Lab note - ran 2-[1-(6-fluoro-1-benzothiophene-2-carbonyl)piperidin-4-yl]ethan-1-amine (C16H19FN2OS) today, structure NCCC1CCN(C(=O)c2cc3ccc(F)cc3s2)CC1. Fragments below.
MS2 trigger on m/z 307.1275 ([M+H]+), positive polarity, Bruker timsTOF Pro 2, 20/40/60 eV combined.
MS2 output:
m/z	INTENSITY	annotation
178.9969	100	C9H4FOS+
307.1284	33	C16H20FN2OS+
107.0297	32
151.0019	26	C8H4FS+
290.1021	3	C16H17FNOS+
CCS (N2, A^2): 174.1
